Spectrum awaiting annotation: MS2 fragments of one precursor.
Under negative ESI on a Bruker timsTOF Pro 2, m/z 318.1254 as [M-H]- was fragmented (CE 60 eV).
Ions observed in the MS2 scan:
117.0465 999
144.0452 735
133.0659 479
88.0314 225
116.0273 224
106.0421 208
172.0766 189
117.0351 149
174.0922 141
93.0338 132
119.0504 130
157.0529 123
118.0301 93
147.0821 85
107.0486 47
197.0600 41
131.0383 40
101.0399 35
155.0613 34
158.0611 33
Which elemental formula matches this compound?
C19H17N3O2
Connectivity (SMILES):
CC(c1cc2ccccc2o1)N(C)C(=O)c1n[nH]c2ccccc12
